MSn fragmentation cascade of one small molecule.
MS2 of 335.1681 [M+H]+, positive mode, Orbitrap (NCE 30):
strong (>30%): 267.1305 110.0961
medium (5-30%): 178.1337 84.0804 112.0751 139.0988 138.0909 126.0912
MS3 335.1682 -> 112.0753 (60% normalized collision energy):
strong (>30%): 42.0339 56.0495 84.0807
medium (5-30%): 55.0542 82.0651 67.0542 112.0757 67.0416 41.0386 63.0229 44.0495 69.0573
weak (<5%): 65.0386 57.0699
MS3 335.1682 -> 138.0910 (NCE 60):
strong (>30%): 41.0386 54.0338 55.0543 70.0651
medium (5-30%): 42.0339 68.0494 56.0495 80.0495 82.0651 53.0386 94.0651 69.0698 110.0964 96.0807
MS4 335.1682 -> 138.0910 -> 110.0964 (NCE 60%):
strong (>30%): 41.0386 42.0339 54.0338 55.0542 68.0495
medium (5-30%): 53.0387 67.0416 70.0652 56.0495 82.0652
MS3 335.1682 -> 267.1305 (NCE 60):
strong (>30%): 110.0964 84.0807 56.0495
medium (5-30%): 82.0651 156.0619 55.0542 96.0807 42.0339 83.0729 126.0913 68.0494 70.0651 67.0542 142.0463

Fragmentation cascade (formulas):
C17H21F2N4O+ -(C11H11F2N3)-> C6H10NO+
C17H21F2N4O+ -(C9H9F2N3)-> C8H12NO+ -(CO)-> C7H12N+
C17H21F2N4O+ -(C3H4N2)-> C14H17F2N2O+
- Molecular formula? C17H20F2N4O
- Structure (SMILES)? CC(C(=O)Nc1ccc(F)c(F)c1)N1CCCC(n2cccn2)C1
